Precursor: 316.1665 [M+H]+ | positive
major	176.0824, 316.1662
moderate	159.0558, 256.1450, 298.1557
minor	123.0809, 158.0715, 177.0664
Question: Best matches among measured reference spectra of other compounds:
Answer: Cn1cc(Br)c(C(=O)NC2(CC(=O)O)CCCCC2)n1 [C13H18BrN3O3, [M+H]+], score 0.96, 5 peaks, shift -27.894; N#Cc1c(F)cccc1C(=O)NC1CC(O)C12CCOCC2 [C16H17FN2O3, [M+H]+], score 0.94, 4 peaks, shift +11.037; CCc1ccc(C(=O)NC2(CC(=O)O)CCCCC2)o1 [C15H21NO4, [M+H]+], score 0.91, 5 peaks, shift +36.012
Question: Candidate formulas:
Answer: C16H26ClNO3 (-2.8 ppm), C17H21N3O3 (+3.0 ppm), C14H25N3O3S (-7.7 ppm); 34 CHNOPSFCl formulas within 10 ppm
Question: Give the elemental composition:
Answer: C17H21N3O3
Question: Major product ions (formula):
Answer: 298.1557 C17H20N3O2+, 256.1450 C15H18N3O+, 176.0824 C9H10N3O+, 159.0558 C9H7N2O+
Question: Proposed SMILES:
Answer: Cc1ccn2cc(C(=O)NC3(CC(=O)O)CCCCC3)nc2c1
Question: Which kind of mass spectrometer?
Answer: Bruker timsTOF Pro 2
Question: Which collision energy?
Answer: 20 eV
Question: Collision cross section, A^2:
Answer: 179.1
